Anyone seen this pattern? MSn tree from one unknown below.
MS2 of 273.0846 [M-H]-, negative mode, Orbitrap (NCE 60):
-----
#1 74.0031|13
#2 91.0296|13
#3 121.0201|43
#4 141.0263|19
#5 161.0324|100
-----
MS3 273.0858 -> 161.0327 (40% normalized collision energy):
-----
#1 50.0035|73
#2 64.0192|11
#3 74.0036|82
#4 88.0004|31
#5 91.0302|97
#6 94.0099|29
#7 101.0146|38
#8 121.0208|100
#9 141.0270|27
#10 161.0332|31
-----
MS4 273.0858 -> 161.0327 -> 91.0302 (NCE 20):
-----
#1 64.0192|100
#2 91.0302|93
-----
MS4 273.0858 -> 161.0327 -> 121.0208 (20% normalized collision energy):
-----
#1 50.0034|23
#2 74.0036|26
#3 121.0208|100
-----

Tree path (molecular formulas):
C12H12F3N2O2- -(C6H8O2)-> C6H4F3N2- -(CHF3)-> C5H3N2-
C12H12F3N2O2- -(C6H8O2)-> C6H4F3N2- -(F2H2)-> C6H2FN2-
FORMULA: C12H13F3N2O2
SMILES: CC1CN(c2ncccc2C(F)(F)F)CC1C(=O)O
